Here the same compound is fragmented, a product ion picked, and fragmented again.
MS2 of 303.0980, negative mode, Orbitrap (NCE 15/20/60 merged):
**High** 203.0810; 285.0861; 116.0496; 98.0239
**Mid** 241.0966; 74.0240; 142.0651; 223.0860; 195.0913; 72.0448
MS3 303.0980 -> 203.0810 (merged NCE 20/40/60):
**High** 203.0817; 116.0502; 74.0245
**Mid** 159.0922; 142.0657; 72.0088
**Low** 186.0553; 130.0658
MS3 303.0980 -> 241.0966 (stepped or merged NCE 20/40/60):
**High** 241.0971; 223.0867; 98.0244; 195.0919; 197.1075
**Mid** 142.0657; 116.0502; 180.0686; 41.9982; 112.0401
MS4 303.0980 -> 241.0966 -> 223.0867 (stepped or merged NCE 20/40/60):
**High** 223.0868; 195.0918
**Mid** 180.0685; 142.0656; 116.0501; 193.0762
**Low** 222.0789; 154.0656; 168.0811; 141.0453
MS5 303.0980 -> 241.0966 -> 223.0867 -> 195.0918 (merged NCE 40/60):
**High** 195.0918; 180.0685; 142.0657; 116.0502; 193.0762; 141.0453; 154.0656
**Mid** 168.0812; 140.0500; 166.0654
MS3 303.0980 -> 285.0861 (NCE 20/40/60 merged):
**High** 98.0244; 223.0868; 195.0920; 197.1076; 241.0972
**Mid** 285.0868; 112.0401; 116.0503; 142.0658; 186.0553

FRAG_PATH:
C15H15N2O5- -(C4H4O3)-> C11H11N2O2-
C15H15N2O5- -(CH2O3)-> C14H13N2O2- -(H2O)-> C14H11N2O- -(CO)-> C13H11N2-
C15H15N2O5- -(H2O)-> C15H13N2O4-
- How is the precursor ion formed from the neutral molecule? [M-H]-
- Which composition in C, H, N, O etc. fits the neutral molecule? C15H16N2O5
- What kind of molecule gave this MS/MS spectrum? Amino acids, peptides, and analogues
- Please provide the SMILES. O=C(O)CCC(=O)NC(Cc1c[nH]c2ccccc12)C(=O)O
- Name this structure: N-(3-carboxypropanoyl)tryptophan
